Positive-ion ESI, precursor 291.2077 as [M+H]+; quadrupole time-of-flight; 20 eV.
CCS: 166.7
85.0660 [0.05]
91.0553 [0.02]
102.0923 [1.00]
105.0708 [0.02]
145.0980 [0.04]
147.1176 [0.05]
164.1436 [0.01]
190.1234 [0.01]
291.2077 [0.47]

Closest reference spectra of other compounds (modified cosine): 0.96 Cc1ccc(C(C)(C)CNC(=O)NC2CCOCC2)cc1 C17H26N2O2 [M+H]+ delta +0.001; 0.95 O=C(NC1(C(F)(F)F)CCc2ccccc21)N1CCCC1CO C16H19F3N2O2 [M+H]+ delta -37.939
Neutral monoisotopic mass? 290.1994
Formula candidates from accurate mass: C10H26N8S (+1.1 ppm), C17H26N2O2 (+3.4 ppm), C12H24F2N6 (-9.1 ppm); 9 CHNOPSFCl formulas within 10 ppm
Give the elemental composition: C17H26N2O2
Canonical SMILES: CC(NC(=O)NCC1CCOC1)C(C)(C)c1ccccc1
